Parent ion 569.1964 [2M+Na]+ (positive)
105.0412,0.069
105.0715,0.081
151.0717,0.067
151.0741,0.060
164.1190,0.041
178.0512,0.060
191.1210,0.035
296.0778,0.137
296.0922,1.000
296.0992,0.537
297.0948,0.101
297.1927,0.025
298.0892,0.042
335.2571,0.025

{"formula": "C12H19NO4S", "fragments": "105.0715 C8H9+", "rdbe": "4", "smiles": "COc1cc(C)c(C)cc1S(=O)(=O)NCC(C)O", "instrument": "Bruker timsTOF Pro 2", "collision_energy": "60 eV", "ccs": "241.8"}
